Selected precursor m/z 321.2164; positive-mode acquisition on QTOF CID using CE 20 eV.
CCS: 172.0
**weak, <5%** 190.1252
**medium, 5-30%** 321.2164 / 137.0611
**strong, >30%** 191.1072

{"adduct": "[M+H]+", "candidate_formulas": "C16H30F2N2S (-2.0 ppm), C18H28N2O3 (-2.7 ppm), C11H28N8OS (-4.9 ppm), C16H27F3N2O (+4.9 ppm); 16 CHNOPSFCl formulas within 10 ppm", "formula": "C18H28N2O3", "precursor_ion": "C18H29N2O3+", "fragments": "191.1072 C12H15O2+, 137.0611 C8H9O2+", "smiles": "COc1ccc(CNCC2CN(C)CCO2)cc1OCC1CC1"}
